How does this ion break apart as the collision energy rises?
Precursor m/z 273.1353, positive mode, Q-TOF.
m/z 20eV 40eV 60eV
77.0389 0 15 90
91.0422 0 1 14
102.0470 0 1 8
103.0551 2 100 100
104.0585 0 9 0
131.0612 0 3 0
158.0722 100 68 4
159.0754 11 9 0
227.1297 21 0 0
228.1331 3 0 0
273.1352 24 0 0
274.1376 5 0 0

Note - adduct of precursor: [M+H]+. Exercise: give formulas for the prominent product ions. 227.1297 C13H15N4+, 158.0722 C9H8N3+, 91.0422 C6H5N+, 77.0389 C6H5+. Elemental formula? C14H16N4O2. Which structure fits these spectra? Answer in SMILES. O=C(O)C1CCCN1Cc1cnn(-c2ccccc2)n1.
